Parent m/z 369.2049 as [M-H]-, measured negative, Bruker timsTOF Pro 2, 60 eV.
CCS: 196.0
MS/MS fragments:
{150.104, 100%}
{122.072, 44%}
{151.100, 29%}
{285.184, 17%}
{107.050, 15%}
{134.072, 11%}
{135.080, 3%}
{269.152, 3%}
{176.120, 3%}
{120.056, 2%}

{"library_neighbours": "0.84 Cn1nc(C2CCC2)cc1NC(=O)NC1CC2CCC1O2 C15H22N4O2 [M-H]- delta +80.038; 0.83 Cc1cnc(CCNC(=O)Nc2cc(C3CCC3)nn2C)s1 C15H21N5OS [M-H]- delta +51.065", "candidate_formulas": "C19H26N6O2 (+1.2 ppm), C16H30ClF3N4 (+2.9 ppm), C11H30N8O4S (+3.0 ppm), C14H27ClN10 (+3.5 ppm), C16H36ClN2O3P (-8.2 ppm); 51 CHNOPSFCl formulas within 10 ppm", "formula": "C19H26N6O2", "smiles": "CC(C)(C)c1cc(N2CCC(c3nncn3C3CC3)CC2)nc(C(=O)O)n1", "name": "4-tert-butyl-6-[4-(4-cyclopropyl-4H-1,2,4-triazol-3-yl)piperidin-1-yl]pyrimidine-2-carboxylic acid"}
